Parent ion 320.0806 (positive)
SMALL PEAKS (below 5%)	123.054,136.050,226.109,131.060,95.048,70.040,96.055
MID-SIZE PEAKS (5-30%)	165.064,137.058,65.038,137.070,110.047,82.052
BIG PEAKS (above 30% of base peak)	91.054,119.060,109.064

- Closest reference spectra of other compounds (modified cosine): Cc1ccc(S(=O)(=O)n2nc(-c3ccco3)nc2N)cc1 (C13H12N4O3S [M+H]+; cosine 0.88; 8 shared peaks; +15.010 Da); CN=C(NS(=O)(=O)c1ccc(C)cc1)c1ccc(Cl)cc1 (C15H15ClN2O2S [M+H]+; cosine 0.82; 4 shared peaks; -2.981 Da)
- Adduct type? [M+H]+
- Candidate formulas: C10H17ClF3N3OS (+0.1 ppm), C12H15ClFN3O4 (-0.6 ppm), C8H14ClN9OS (+0.8 ppm), C13H13N5O3S (-1.8 ppm), C12H18Cl2F3NO (+4.9 ppm); 31 CHNOPSFCl formulas within 5 ppm
- Best-fit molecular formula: C13H13N5O3S
- Molecular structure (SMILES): Cc1ccc(S(=O)(=O)Nc2nc3nc(C)cc(=O)n3[nH]2)cc1
- Instrument: Orbitrap ID-X
- CE: NCE 60
